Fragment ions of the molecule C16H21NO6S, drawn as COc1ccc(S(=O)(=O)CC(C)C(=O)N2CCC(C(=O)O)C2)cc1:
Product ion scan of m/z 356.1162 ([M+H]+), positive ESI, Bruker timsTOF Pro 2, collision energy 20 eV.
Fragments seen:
    116.0707; 9
    155.0163; 100
    241.0525; 40
    356.1166; 43
